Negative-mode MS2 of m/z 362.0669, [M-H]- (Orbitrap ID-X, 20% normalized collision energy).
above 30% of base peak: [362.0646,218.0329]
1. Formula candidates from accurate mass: C16H9F4N5O (-0.4 ppm), C11H15F2N7OS2 (-1.6 ppm), C11H19ClFNO9 (+2.6 ppm); 59 CHNOPSFCl formulas within 5 ppm
2. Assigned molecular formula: C16H9F4N5O
3. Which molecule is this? N-(4-cyanophenyl)-5,7-bis(difluoromethyl)pyrazolo[1,5-a]pyrimidine-2-carboxamide
4. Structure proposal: FC(F)c1cc(C(F)F)n2nc(C(=O)Nc3ccc(C#N)cc3)cc2n1
